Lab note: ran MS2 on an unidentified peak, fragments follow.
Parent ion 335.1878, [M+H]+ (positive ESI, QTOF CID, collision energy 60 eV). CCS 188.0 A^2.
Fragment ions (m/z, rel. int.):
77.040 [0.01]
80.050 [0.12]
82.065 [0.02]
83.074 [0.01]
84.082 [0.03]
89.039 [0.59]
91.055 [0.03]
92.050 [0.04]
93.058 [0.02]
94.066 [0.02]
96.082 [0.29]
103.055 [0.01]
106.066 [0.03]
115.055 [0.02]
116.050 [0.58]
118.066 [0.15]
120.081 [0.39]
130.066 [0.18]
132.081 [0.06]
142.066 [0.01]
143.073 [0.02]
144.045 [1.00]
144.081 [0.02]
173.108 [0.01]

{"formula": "C20H22N4O", "smiles": "CN1CCC(CNC(=O)c2cc3ccccc3[nH]2)C1c1cccnc1", "name": "N-{[(2R,3S)-1-methyl-2-(pyridin-3-yl)pyrrolidin-3-yl]methyl}-1H-indole-2-carboxamide"}
